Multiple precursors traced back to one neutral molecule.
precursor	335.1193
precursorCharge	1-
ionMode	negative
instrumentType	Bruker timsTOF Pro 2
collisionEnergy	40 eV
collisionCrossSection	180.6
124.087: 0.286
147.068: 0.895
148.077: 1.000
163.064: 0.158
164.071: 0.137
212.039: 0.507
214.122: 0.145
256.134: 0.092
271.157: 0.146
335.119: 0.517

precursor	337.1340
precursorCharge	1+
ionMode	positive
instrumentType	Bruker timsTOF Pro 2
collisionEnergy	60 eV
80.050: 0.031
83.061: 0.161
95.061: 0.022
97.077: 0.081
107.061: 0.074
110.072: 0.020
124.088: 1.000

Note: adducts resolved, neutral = 336.1266 from 335.1193 as [M-H]-; 336.1267 from 337.1340 as [M+H]+.
1. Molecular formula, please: C15H20N4O3S
2. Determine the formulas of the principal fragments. from the [M+H]+ precursor, 124.088 C6H10N3+; 107.061 C6H7N2+; 97.077 C5H9N2+; 80.050 C5H6N+
3. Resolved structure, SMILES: CCC(=O)Nc1ccc(S(=O)(=O)Nc2c(C)c(C)nn2C)cc1
